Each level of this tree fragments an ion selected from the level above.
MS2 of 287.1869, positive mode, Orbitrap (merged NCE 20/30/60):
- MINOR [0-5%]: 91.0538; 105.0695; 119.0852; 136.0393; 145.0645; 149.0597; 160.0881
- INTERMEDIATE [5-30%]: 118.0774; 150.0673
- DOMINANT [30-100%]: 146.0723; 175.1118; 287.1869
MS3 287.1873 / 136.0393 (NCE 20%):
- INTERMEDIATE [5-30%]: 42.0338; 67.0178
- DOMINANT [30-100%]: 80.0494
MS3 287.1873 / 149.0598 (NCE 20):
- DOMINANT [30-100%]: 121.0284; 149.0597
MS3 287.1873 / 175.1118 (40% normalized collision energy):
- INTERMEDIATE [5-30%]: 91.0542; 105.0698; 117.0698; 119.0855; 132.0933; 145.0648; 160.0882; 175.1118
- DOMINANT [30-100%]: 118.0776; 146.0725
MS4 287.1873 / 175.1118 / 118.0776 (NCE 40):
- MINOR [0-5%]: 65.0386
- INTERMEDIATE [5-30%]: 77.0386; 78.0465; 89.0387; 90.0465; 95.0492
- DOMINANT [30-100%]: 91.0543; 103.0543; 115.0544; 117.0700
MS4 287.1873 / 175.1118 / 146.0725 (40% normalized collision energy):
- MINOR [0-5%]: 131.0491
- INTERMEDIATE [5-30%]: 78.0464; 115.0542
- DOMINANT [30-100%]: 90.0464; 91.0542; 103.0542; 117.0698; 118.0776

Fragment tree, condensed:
C16H23N4O+, minus C4H8N4 gives C12H15O+, minus C3H5O gives C9H10+
C16H23N4O+, minus C4H8N4 gives C12H15O+, minus C2H5 gives C10H10O+
adduct: [M+H]+
formula: C16H22N4O
smiles: CCn1cnnc1NC(=O)c1ccc(C(C)(C)CC)cc1
